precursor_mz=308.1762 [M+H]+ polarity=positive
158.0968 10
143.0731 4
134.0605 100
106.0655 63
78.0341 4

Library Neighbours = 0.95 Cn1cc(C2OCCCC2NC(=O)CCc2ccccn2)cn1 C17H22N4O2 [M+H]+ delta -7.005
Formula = C19H21N3O
Fragments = 158.0968 C11H12N+; 143.0731 C10H9N+; 134.0605 C8H8NO+; 106.0655 C7H8N+; 78.0341 C5H4N+
Rdbe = 11
Groups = amide; benzene ring; pyridine; indole
Smiles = Cc1cccc2c(CCNC(=O)CCc3ccccn3)c[nH]c12
Name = N-[2-(7-methyl-1H-indol-3-yl)ethyl]-3-(pyridin-2-yl)propanamide
Instrument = Bruker timsTOF Pro 2
Collision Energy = 40 eV
Ccs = 170.9
